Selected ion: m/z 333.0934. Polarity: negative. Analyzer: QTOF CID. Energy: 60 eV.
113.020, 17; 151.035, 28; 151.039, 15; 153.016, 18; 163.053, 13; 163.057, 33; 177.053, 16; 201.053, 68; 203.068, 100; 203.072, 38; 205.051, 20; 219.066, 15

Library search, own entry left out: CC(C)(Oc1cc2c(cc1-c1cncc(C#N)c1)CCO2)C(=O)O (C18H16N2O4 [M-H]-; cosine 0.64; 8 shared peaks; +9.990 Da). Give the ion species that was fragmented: [M-H]-. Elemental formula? C18H16F2O4. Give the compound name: 2-{[5-(3,4-difluorophenyl)-2,3-dihydro-1-benzofuran-6-yl]oxy}-2-methylpropanoic acid. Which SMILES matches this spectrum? CC(C)(Oc1cc2c(cc1-c1ccc(F)c(F)c1)CCO2)C(=O)O.
